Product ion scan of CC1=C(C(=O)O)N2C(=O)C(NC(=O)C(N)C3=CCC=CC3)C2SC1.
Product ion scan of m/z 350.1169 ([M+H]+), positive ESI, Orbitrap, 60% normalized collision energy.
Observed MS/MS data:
strong (>30%): 44.9792 [CHS+] 68.0492 [C4H6N+] 91.0539 [C7H7+] 158.0270 [C6H8NO2S+]
medium (5-30%): 85.0393 [C3H5N2O+] 108.0806 [C7H10N+] 112.0213 [C5H6NS+] 146.0268 [C5H8NO2S+]
weak (<5%): 70.0650 [C4H8N+] 75.0261 85.0103 [C4H5S+] 87.0261 [C4H7S+] 106.0649 [C7H8N+] 113.0341 [C4H5N2O2+] 114.0551 [C5H8NO2+] 118.0645 [C8H8N+] 119.0491 [C8H7O+] 120.0566 159.0345 [C6H9NO2S+]
